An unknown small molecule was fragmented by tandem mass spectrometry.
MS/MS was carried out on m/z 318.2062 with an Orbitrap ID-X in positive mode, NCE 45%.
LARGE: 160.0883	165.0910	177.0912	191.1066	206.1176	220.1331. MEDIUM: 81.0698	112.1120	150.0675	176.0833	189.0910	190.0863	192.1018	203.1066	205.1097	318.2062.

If [M+H]+ is correct, the neutral compound is 318.2062 - 1.0073 = 317.1989 Da.
The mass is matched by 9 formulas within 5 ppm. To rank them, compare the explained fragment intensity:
C19H27NO3 -0.5 ppm, 100%
C12H24FN7O2 +4.3 ppm, 51%
C14H28ClN5O +2.2 ppm, 43%
Best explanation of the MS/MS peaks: C19H27NO3 (-0.5 ppm, RDBE 7).
How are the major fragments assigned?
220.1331 C13H18NO2+, loss of C6H10O
206.1176 C12H16NO2+, loss of C7H12O
192.1018 C11H14NO2+, loss of C8H14O
191.1066 C12H15O2+, loss of C7H13NO
177.0912 C11H13O2+, loss of C8H15NO
165.0910 C10H13O2+, loss of C9H15NO
160.0883 C11H12O+, loss of C8H16NO2
Annotated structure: Tetrabenazine (C19H27NO3), COc1cc2c(cc1OC)C1CC(=O)C(CC(C)C)CN1CC2
